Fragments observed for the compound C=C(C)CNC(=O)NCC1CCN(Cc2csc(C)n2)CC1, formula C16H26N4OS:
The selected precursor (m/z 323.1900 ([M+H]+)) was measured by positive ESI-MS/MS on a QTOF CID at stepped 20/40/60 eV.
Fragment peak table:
Major, > 30 %: 252.118 [C12H18N3OS+]; 112.022 [C5H6NS+]. Moderate, 5–30 %: 323.191 [C16H27N4OS+]. Minor, ≤ 5 %: 209.112 [C11H17N2S+]; 70.995.
Collision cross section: 179.0
